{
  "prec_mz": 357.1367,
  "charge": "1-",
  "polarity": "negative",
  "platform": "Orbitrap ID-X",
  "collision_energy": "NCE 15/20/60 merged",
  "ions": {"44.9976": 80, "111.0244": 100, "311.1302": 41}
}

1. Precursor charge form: [M+HCOO]-
2. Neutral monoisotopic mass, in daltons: 312.1386
3. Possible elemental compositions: C17H17FN4O (-0.5 ppm), C11H25ClN4O2S (-0.6 ppm), C19H21ClN2 (-2.7 ppm); 19 CHNOPSFCl formulas within 5 ppm
4. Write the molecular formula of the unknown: C17H17FN4O
5. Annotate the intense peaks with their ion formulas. 311.1302 C17H16FN4O-
6. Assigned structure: Fc1ccc(OCCNc2nccn3nc(C4CC4)cc23)cc1
